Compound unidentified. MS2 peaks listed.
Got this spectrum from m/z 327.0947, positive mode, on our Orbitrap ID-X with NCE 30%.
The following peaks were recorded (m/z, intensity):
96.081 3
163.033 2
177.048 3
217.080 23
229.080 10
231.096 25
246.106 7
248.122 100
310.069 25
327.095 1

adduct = [M+H]+
formula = C13H18N4O2S2
smiles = NS(=O)(=O)NCC1CCCN(c2nc3ccccc3s2)C1
